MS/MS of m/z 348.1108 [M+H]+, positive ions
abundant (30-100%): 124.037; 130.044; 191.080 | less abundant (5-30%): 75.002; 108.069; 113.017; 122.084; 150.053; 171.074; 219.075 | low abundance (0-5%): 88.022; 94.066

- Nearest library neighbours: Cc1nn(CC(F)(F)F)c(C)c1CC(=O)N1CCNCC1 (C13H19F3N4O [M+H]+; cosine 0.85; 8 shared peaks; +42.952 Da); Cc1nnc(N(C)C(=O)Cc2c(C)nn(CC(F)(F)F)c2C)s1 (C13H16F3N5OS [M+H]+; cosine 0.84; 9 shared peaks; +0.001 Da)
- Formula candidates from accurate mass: C8H20ClFN7O3P (-0.7 ppm), C13H16F3N5OS (+2.2 ppm), C18H13N5O3 (+4.9 ppm), C13H24Cl2FNO4 (-9.0 ppm), C12H24Cl2FN3OS (+9.8 ppm); 80 CHNOPSFCl formulas within 10 ppm
- Which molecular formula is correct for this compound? C13H16F3N5OS
- PRECURSOR_FORMULA: C13H17F3N5OS+
- Present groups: amide; pyrazole; trifluoromethyl
- Which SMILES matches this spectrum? CCc1nnc(NC(=O)Cc2c(C)nn(CC(F)(F)F)c2C)s1
- Instrument: Bruker timsTOF Pro 2
- Energy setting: 60 eV
- Collision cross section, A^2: 177.8
